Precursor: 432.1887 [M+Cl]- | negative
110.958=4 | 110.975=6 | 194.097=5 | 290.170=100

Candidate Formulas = C23H31N3OS (+1.3 ppm), C14H32ClN7O4 (-2.8 ppm), C13H32FN9S2 (-3.3 ppm), C18H31F4N3S (+4.6 ppm); 24 CHNOPSFCl formulas within 5 ppm
Formula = C23H31N3OS
Fragments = 290.170 C16H24N3S-; 194.097 C14H12N-
Smiles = CN(C)C1CCCCC1NC(=S)NC(c1ccccc1)C(O)c1ccccc1
Instrument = Orbitrap ID-X
Collision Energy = NCE 30%
